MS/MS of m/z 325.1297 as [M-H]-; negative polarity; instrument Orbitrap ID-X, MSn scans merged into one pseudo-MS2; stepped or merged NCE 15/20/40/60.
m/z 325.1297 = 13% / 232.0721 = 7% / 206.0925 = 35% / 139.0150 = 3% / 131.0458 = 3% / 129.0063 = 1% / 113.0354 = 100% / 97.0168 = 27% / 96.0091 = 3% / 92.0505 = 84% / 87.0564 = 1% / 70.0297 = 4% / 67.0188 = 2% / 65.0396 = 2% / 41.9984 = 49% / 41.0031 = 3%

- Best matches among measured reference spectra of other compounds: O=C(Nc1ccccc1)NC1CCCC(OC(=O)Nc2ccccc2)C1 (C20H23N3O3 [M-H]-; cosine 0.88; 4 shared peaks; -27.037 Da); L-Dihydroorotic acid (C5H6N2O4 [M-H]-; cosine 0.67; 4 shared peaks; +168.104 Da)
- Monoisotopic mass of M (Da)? 326.1379
- Formulas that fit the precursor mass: C10H15FN10O2 (+1.9 ppm), C14H24F2O4S (+2.0 ppm), C17H18N4O3 (-2.8 ppm); 25 CHNOPSFCl formulas within 5 ppm
- Which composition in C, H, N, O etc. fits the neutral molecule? C17H18N4O3
- Putative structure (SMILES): O=C(CCC(=O)Nc1ccccc1)NNC(=O)Nc1ccccc1
